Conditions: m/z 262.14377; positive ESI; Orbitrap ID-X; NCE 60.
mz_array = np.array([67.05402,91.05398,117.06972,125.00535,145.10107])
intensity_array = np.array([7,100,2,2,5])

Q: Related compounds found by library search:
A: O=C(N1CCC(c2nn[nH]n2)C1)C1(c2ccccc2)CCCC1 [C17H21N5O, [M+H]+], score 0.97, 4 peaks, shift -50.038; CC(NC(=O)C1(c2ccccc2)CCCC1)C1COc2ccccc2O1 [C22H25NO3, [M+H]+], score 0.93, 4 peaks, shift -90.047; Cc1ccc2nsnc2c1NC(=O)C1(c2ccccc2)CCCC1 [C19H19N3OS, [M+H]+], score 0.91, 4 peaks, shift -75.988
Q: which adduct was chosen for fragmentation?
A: [M+H]+
Q: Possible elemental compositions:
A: C15H19NO3 (0.0 ppm), C8H19N7OS (-2.6 ppm), C12H20FNO4 (-4.4 ppm); 7 CHNOPSFCl formulas within 5 ppm
Q: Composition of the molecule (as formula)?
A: C15H19NO3
Q: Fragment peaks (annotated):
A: 145.10107 C11H13+; 91.05398 C7H7+; 67.05402 C5H7+
Q: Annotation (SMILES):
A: CN(CC(=O)O)C(=O)C1(c2ccccc2)CCCC1
Q: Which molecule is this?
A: 2-[N-methyl-1-(1-phenylcyclopentyl)formamido]acetic acid
